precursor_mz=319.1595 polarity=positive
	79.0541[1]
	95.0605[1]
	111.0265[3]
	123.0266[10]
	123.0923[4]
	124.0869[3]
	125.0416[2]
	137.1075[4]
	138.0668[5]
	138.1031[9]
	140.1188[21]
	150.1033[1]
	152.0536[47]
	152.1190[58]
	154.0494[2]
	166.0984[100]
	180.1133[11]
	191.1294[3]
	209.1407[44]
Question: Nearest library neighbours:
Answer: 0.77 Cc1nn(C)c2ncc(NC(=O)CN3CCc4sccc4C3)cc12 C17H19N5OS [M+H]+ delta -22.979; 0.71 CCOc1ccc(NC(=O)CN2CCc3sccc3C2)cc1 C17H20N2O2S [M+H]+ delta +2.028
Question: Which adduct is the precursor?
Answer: [M+H]+
Question: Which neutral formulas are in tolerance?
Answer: C17H28Cl2O (+1.6 ppm), C16H22N4OS (+2.5 ppm), C13H20F6N2 (-2.7 ppm), C9H23FN4O7 (-9.0 ppm); 33 CHNOPSFCl formulas within 10 ppm
Question: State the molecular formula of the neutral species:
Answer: C16H22N4OS
Question: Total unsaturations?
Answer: 8
Question: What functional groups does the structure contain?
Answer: amide, tertiary amine, thiophene, pyrazole
Question: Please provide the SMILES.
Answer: CCn1nc(C)c(NC(=O)CN2CCc3sccc3C2)c1C
Question: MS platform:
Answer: Bruker timsTOF Pro 2
Question: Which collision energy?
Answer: 40 eV
Question: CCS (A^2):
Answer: 178.8
